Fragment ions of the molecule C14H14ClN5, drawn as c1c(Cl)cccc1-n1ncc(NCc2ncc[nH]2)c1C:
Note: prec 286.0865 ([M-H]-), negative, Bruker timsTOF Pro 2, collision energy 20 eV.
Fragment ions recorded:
large (30-100%):
206.0498
medium (5-30%):
179.0383, 232.0651, 259.0773, 286.0866
small (0-5%):
164.0144, 178.0278, 205.0407
CCS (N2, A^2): 171.5
